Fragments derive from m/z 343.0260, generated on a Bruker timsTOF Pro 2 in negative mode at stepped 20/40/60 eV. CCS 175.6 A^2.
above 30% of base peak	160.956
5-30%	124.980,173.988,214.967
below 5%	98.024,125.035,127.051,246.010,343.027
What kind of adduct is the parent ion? [M-H]-. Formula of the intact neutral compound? C14H14Cl2N2O4. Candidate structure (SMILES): CC(Oc1ccc(Cl)c(Cl)c1)C(=O)N1CC2(CNC(=O)O2)C1.
